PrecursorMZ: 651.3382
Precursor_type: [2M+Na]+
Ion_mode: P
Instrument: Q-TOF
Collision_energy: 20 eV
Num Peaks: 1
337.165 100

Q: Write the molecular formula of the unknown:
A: C17H22N4O2
